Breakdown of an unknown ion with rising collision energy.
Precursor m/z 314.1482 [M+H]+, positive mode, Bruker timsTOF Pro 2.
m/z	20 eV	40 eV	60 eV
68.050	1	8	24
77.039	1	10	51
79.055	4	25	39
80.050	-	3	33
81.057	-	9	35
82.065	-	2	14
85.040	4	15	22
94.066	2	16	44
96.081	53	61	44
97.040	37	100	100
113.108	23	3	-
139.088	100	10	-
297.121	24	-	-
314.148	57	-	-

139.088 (C7H11N2O+) is most intense at low collision energy but is overtaken by 97.040 (C4H5N2O+) at high collision energy.
fragments: 297.121 C15H16F3N2O+, 139.088 C7H11N2O+, 113.108 C6H13N2+, 97.040 C4H5N2O+, 96.081 C6H10N+, 85.040 C3H5N2O+, 82.065 C5H8N+, 81.057 C5H7N+
formula: C15H18F3N3O
smiles: NC12CCC1CN(C(=O)NCCc1cc(F)c(F)c(F)c1)C2
